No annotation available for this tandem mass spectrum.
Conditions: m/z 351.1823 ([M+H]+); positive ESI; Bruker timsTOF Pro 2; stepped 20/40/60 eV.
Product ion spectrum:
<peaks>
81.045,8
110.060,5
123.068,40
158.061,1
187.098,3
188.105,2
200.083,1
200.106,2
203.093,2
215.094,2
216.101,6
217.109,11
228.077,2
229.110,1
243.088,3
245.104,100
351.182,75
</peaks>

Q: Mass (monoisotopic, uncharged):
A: 350.1743
Q: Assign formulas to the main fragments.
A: 245.104 C12H13N4O2+; 217.109 C11H13N4O+; 123.068 C5H7N4+
Q: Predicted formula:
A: C20H22N4O2
Q: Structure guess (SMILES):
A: COc1cc(Cc2cnc(N)nc2N)ccc1OCc1ccc(C)cc1
Q: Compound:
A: 5-({3-methoxy-4-[(4-methylphenyl)methoxy]phenyl}methyl)pyrimidine-2,4-diamine
